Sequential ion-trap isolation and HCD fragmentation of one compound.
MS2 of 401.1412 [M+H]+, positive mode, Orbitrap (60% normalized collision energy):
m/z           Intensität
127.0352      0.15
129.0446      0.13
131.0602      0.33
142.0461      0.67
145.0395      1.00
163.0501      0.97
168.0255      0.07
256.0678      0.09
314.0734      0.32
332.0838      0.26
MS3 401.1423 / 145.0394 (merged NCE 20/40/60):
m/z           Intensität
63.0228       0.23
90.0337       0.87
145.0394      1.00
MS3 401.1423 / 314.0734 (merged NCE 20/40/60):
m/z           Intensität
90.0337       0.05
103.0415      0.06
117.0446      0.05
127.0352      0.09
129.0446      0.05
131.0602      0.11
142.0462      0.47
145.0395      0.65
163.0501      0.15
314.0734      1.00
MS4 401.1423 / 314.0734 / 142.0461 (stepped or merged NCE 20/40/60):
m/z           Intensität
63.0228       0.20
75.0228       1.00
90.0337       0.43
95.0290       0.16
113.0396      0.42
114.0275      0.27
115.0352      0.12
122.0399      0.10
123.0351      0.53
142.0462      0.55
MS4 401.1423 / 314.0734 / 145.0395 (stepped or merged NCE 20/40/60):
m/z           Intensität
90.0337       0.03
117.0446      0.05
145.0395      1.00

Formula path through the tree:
C20H19F2N4O3+, minus C12H14F2N2O2 gives C8H5N2O+
C20H19F2N4O3+, minus C4H9NO gives C16H10F2N3O2+, minus C9H4N2O2 gives C7H6F2N+
C20H19F2N4O3+, minus C4H9NO gives C16H10F2N3O2+, minus C8H5F2NO gives C8H5N2O+
1. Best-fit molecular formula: C20H18F2N4O3
2. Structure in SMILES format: O=C(Cn1nc(C(=O)N2CCOCC2)c2ccccc21)Nc1ccc(F)cc1F
3. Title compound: N-(2,4-DIFLUOROPHENYL)-2-[3-(MORPHOLINE-4-CARBONYL)-1H-INDAZOL-1-YL]ACETAMIDE
